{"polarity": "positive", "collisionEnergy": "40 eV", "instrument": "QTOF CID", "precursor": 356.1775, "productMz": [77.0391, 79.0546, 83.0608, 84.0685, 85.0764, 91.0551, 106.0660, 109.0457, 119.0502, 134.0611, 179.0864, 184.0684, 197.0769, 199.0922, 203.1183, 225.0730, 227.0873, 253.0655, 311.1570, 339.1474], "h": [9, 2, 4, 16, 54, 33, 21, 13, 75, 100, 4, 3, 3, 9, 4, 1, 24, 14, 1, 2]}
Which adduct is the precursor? [M+H]+. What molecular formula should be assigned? C20H22FN3O2. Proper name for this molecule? 1-{4-[3-(aminomethyl)benzoyl]piperazin-1-yl}-2-(2-fluorophenyl)ethan-1-one. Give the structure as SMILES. NCc1cccc(C(=O)N2CCN(C(=O)Cc3ccccc3F)CC2)c1.
